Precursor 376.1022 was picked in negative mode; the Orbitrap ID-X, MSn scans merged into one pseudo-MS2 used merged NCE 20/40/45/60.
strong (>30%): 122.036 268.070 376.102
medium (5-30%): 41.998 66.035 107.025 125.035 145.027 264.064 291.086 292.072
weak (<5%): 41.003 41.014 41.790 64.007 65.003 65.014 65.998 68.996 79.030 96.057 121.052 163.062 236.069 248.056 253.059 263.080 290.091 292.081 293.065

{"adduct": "[M-H]-", "neutral_mass": "377.1100", "candidate_formulas": "C12H28NO6PS2 (-0.2 ppm), C17H14F3N5O2 (-1.3 ppm), C13H20ClN5O6 (-1.9 ppm), C12H26ClFN3O3PS (-2.7 ppm), C14H30Cl2NO2PS (-4.5 ppm); 60 CHNOPSFCl formulas within 5 ppm", "formula": "C17H14F3N5O2", "groups": "amide; benzene ring; pyrazole; pyrimidine; trifluoromethyl", "smiles": "Cc1cc(NC(=O)c2cccc(C(F)(F)F)c2)n(-c2nc(=O)cc(C)[nH]2)n1"}
